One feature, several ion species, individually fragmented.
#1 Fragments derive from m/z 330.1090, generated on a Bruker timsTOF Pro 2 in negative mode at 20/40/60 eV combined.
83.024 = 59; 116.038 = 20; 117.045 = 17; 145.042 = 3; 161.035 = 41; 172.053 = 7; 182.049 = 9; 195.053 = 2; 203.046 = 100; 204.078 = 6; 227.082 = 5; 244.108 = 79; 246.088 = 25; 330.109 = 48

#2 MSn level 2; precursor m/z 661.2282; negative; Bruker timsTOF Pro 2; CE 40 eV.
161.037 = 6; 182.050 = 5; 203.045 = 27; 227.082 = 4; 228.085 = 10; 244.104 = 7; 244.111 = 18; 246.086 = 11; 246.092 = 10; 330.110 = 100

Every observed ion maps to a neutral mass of 331.1163 from 330.1090 as [M-H]-; 331.1177 from 661.2282 as [2M-H]-.
formula: C16H17N3O5
fragments: from the [2M-H]- precursor, 330.110 C16H16N3O5-, 227.082 C13H11N2O2-
smiles: Cc1nc(-c2cccc(C(=O)N3CCOC(CC(=O)O)C3)c2)no1
